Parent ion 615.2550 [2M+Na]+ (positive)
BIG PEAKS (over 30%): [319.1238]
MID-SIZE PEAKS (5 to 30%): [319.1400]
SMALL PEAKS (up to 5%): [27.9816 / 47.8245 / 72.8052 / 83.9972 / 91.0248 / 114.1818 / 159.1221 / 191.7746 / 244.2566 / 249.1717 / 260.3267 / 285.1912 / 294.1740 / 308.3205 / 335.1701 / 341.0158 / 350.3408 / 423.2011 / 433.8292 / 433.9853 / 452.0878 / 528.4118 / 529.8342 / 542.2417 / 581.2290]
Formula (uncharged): C15H18F2N2O2
Unsaturation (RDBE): 7
MS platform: Bruker timsTOF Pro 2
CE: 20/40/60 eV combined
CCS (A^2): 234.2
